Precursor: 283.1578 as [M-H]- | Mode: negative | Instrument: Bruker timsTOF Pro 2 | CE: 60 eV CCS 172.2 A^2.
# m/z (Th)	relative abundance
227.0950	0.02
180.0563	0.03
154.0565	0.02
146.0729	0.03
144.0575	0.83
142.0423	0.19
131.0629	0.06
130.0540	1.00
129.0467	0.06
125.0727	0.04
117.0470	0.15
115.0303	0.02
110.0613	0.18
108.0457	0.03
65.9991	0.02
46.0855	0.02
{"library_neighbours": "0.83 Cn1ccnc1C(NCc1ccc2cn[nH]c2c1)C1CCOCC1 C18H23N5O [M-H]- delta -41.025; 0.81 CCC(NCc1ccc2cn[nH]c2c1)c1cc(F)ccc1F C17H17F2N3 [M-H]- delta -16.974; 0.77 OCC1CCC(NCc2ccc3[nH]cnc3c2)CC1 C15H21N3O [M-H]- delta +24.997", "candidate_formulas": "C8H22ClFN8 (+3.8 ppm), C16H20N4O (+4.8 ppm), C16H28S2 (+6.5 ppm); 14 CHNOPSFCl formulas within 10 ppm", "formula": "C16H20N4O", "groups": "lactam, secondary amine, benzene ring, pyrazole", "smiles": "O=C1CCC(NCc2ccc3cn[nH]c3c2)C2(CCC2)N1"}
